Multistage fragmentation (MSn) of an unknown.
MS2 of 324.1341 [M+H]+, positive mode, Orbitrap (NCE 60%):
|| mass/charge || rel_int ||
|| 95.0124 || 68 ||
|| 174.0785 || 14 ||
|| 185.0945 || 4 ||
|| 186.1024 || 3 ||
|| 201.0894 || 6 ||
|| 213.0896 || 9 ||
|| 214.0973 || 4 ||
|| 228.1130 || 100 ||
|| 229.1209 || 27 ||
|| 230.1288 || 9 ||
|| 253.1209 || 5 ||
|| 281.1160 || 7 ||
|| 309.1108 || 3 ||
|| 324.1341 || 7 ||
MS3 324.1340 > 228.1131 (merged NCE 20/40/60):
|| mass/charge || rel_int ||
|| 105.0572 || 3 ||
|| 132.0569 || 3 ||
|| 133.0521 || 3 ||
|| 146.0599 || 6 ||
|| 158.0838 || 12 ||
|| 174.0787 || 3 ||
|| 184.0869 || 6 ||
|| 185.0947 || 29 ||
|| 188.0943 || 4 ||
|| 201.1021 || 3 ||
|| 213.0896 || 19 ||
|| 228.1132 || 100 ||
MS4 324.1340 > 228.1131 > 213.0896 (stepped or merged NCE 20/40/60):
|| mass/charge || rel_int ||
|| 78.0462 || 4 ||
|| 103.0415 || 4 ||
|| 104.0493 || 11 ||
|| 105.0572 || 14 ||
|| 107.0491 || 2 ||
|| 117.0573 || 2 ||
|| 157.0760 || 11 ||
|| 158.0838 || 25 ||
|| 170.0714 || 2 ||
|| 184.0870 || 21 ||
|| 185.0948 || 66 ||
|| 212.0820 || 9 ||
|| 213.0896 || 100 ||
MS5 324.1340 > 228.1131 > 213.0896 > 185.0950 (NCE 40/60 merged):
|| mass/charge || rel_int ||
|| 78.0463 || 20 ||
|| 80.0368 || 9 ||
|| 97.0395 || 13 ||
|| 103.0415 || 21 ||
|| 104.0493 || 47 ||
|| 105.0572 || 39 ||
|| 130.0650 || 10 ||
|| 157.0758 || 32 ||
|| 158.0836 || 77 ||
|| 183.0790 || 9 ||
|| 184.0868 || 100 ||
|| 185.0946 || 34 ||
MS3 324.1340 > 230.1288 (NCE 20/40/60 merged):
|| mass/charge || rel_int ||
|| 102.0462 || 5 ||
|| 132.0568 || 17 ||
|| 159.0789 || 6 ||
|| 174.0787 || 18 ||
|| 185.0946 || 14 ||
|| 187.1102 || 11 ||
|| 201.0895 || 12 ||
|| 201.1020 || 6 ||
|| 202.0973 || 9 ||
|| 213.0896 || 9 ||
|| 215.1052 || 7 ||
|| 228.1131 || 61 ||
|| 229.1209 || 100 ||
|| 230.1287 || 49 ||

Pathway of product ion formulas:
C18H18N3O3+ -(C5H4O2)-> C13H14N3O+ -(CH3)-> C12H11N3O+ -(CO)-> C11H11N3+
C18H18N3O3+ -(C5H2O2)-> C13H16N3O+
FORMULA: C18H17N3O3
SMILES: COc1cccc(-c2cn3c(n2)N(C(=O)c2ccco2)CCC3)c1
NAME: 8-(FURAN-2-CARBONYL)-2-(3-METHOXYPHENYL)-5H,6H,7H,8H-IMIDAZO[1,2-A]PYRIMIDINE
